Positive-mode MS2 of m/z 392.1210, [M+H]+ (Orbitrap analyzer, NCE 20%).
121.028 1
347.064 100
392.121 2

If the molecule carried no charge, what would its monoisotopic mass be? 391.1144
Give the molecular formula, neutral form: C19H16F3N3O3
Precursor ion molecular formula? C19H17F3N3O3+
Fragment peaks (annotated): 347.064 C17H10F3N2O3+
In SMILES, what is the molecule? CCNC(=O)c1ccc(NC(=O)c2cc3c(C(F)(F)F)cc(C)nc3o2)cc1
